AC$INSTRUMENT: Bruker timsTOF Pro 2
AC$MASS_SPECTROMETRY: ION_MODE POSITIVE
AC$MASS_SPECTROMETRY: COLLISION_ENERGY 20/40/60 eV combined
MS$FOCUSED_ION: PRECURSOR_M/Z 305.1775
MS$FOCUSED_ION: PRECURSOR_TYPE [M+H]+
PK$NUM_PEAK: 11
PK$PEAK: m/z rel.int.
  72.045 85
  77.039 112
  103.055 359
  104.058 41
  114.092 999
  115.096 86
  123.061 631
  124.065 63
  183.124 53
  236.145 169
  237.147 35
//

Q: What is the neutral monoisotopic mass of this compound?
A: 304.1699
Q: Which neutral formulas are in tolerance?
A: C16H21FN4O (+0.9 ppm), C13H22F2N4O2 (-2.8 ppm), C15H25FO5 (+5.3 ppm); 18 CHNOPSFCl formulas within 10 ppm
Q: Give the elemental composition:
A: C16H21FN4O
Q: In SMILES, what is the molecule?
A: CCN(C(=O)CCCn1cncn1)C(C)c1ccc(F)cc1
